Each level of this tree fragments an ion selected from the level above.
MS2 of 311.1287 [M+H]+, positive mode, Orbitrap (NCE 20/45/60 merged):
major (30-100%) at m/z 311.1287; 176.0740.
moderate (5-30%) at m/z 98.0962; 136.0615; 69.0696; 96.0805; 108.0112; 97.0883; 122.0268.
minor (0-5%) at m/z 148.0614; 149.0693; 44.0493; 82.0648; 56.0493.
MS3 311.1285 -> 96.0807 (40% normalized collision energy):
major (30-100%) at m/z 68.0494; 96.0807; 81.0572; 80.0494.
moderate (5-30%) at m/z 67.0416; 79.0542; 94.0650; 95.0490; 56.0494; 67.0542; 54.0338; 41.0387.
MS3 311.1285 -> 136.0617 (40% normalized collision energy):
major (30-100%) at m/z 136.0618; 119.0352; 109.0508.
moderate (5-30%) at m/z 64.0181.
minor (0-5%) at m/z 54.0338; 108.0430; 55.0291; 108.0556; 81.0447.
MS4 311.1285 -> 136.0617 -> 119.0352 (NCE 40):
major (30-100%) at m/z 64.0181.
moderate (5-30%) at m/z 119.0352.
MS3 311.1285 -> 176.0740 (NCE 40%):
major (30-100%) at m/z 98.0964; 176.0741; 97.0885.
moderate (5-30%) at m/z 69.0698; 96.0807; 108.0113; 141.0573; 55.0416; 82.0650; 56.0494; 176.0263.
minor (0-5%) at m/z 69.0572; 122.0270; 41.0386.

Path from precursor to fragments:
C12H19N6O2S+ -(C6H9N5O2S)-> C6H10N+
C12H19N6O2S+ -(C7H13NO2S)-> C5H6N5+ -(H3N)-> C5H3N4+
C12H19N6O2S+ -(C5H5N5)-> C7H14NO2S+
Formula: C12H18N6O2S
Smiles: C1CC(CNc2ncnc3[nH]ncc23)CCN1S(C)(=O)=O
Name: N-[(1-methanesulfonylpiperidin-4-yl)methyl]-1H-pyrazolo[3,4-d]pyrimidin-4-amine
